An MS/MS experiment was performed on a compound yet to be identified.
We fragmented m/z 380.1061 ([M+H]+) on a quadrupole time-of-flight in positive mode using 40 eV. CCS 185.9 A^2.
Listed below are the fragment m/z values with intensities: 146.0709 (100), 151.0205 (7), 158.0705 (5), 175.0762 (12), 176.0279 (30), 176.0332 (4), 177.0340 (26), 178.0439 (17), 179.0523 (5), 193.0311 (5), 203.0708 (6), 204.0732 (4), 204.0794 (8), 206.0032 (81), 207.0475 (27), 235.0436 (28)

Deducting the [M+H]+ adduct from the precursor gives 380.1061 - 1.0073 = 379.0988 Da.
Exam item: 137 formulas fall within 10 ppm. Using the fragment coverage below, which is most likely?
C12H13N9O6 -0.1 ppm, 100%
C20H17N3O3S -0.6 ppm, 100%
C15H18ClN7OS +1.6 ppm, 100%
C17H15F2N3O5 +2.2 ppm, 100%
C13H17N9OS2 -2.4 ppm, 100%
Peak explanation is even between C20H17N3O3S and C12H13N9O6. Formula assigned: C20H17N3O3S (-0.6 ppm, RDBE 14).
Peak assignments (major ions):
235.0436 C12H11O3S+, loss of C8H7N3
207.0475 C11H11O2S+, loss of C9H7N3O
178.0439 C8H8N3S+, loss of C12H10O3
176.0279 C8H6N3S+, loss of C12H12O3
146.0709 C8H8N3+, loss of C12H10O3S
The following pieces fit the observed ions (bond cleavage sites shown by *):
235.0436 *SCc1cc(=O)oc2cc(O)c(CC)cc12
178.0439 *Sc1nncn1-c1ccccc1
176.0279 *Sc1nncn1-c1ccccc1
146.0709 *c1nncn1-c1ccccc1
Candidate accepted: o1c(=O)cc(CSc2nncn2-c2ccccc2)c2cc(CC)c(O)cc12, C20H17N3O3S.
